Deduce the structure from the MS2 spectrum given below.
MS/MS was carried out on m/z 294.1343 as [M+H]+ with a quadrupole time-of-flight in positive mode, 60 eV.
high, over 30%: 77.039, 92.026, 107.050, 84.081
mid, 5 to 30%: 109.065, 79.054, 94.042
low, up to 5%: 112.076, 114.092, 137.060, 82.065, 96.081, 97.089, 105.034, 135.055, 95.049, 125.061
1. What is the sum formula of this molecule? C15H19NO5
2. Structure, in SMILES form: COc1cccc(OCC(=O)N2CCCC2(C)C(=O)O)c1
